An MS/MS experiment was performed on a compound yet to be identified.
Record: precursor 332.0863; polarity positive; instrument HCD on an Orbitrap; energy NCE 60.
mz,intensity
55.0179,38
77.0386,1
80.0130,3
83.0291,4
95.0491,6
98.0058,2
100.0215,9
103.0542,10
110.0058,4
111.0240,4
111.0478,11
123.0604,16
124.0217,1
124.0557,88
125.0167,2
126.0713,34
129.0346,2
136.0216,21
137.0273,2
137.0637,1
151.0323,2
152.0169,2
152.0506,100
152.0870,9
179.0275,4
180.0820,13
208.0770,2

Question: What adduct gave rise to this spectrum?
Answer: [M+H]+
Question: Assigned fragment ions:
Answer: 152.0506 C8H7FNO+; 124.0557 C7H7FN+; 55.0179 C3H3O+
Question: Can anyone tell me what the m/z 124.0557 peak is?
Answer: C7H7FN+
Question: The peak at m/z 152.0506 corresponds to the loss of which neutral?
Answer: C8H8N2OS
Question: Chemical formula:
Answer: C16H14FN3O2S
Question: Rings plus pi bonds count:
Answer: 11
Question: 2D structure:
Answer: c1csc(-c2noc(CCC(=O)N(C)c3ccccc3F)n2)c1
